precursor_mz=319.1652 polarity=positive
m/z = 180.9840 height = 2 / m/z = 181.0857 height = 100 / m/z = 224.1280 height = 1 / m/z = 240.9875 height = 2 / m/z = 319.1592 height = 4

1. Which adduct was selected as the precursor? [M+H]+
2. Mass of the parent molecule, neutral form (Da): 318.1580
3. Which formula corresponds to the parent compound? C17H22N2O4
4. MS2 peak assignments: 181.0857 C10H13O3+
5. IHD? 8
6. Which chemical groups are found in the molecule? methoxy; secondary amine; benzene ring; pyridine
7. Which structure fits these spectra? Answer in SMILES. COc1cc(CNCCOc2ccccn2)cc(OC)c1OC
8. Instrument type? Orbitrap ID-X
9. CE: 15% (normalized)
